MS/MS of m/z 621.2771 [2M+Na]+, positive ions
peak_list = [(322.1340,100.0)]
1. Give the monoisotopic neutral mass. 299.1434
2. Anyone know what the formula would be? C17H18FN3O
3. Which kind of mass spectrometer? Bruker timsTOF Pro 2
4. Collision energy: 60 eV
5. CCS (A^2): 255.5
